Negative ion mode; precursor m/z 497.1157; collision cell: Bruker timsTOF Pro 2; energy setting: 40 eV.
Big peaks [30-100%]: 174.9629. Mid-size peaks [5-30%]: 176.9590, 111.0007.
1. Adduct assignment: [M+HCOO]-
2. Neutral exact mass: 452.1173
3. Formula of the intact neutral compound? C21H25ClN2O5S
4. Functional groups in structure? amide; alcohol; aniline nitrogen; sulfonamide; benzene ring; aryl chloride
5. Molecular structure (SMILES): CN(c1ccc(OCC(=O)NC2CCC(O)CC2)cc1)S(=O)(=O)c1ccc(Cl)cc1
6. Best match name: N-(4-hydroxycyclohexyl)-2-[4-(N-methyl-4-chlorobenzenesulfonamido)phenoxy]acetamide
